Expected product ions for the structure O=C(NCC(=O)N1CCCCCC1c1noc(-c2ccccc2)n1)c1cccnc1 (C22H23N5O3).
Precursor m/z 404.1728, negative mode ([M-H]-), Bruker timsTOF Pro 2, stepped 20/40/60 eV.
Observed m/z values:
mass = 145.041 404.173 273.136 194.092 242.129 161.035 78.034 120.045 135.054
Abund = 1.00 0.33 0.24 0.13 0.10 0.10 0.05 0.04 0.04
